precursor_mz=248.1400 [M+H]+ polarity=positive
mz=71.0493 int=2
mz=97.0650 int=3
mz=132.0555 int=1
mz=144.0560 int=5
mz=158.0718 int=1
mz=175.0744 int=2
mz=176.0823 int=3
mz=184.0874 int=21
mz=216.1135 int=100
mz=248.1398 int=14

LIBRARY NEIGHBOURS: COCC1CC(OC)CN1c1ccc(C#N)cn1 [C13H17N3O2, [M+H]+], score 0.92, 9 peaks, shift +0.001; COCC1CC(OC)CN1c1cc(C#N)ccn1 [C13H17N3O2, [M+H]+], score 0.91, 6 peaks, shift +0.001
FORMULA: C13H17N3O2
PRECURSOR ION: C13H18N3O2+
FRAGMENTS: 216.1135 C12H14N3O+; 184.0874 C11H10N3+; 144.0560 C8H6N3+; 97.0650 C6H9O+
GROUPS: methoxy, nitrile, pyridine, pyrrolidine
SMILES: COC1CC(COC)N(c2ncccc2C#N)C1
INSTRUMENT: Bruker timsTOF Pro 2
COLLISION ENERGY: 20 eV
CCS: 154.0
